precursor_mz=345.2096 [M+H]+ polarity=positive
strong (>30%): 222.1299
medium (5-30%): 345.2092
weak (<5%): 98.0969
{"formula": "C19H25FN4O", "rdbe": "9", "smiles": "Cc1nnc(CN2CCCC(OCc3ccccc3F)C2)n1C1CC1", "instrument": "Bruker timsTOF Pro 2", "collision_energy": "20 eV", "ccs": "180.4"}
